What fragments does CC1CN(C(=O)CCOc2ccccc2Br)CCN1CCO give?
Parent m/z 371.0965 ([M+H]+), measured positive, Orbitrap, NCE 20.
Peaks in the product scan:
145.134 = 16 C7H17N2O+
181.134 = 3 C10H17N2O+
199.144 = 10 C10H19N2O2+
310.044 = 16 C14H17BrNO2+
314.039 = 23 C13H17BrNO3+
328.054 = 5 C14H19BrNO3+
371.096 = 100 C16H24BrN2O3+
